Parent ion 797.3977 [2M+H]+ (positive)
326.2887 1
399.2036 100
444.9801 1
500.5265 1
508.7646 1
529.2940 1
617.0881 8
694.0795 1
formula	C21H26N4O4
instrument	Bruker timsTOF Pro 2
collision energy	20 eV
ccs	266.3
